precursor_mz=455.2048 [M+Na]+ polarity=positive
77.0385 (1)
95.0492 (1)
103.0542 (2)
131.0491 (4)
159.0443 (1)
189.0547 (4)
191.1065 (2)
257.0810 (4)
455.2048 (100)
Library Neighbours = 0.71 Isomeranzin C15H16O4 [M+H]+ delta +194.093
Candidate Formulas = C25H36O2S2 (-0.2 ppm), C24H32O7 (+1.8 ppm), C25H31ClF2N2 (+2.8 ppm), C19H33ClN4O5 (+3.8 ppm); 63 CHNOPSFCl formulas within 5 ppm
Formula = C24H32O7
Np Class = Shikimates and Phenylpropanoids / Lignans / Dibenzylbutane lignans
Smiles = COCC(Cc1ccc(OC)c(OC)c1)C(COC)Cc1cc(OC)c2c(c1)OCO2
Name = Niranthin
Reported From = Phyllanthus niruri, Phyllanthus urinaria, Phyllanthus virgatus and 1 more
Instrument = Orbitrap ID-X, MSn scans merged into one pseudo-MS2
Collision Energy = merged NCE 20/30/40/60
